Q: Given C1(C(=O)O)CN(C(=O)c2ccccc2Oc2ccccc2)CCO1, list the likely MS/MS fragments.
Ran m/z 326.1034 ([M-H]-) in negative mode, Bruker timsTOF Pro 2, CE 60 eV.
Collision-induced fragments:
BIG PEAKS (> 30 %): 92.0515 [C6H6N-]; 93.0352 [C6H5O-]; 116.0515 [C8H6N-]; 118.0671 [C8H8N-]
MID-SIZE PEAKS (5–30 %): 169.0643
SMALL PEAKS (≤ 5 %): 84.9943 [C3HO3-]; 170.0728
CCS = 178.6
